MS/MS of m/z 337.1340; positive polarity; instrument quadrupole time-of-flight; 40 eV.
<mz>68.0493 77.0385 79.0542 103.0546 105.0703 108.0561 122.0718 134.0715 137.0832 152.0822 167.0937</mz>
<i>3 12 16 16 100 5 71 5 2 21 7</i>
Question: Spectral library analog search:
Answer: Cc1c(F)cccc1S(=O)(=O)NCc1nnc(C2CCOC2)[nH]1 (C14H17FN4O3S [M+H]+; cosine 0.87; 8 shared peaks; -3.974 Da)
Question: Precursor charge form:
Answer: [M+H]+
Question: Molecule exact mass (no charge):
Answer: 336.1256
Question: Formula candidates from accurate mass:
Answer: C15H20N4O3S (+3.3 ppm), C9H20ClF3N6O2 (-6.3 ppm), C8H23ClFN6O3P (+7.6 ppm), C11H24Cl2F2N4O (-8.3 ppm), C12H22ClFN6S (-9.5 ppm); 62 CHNOPSFCl formulas within 10 ppm
Question: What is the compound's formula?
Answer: C15H20N4O3S
Question: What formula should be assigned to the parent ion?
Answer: C15H21N4O3S+
Question: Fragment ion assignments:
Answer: 152.0822 C7H10N3O+, 122.0718 C6H8N3+, 105.0703 C8H9+, 103.0546 C8H7+, 79.0542 C6H7+
Question: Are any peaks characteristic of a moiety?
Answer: 77.0385 = phenyl
Question: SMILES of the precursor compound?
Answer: c1(CNS(=O)(=O)c2ccccc2CC)nnc(C2CCOC2)[nH]1
Question: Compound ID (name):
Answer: 2-ethyl-N-{[5-(oxolan-3-yl)-4H-1,2,4-triazol-3-yl]methyl}benzene-1-sulfonamide
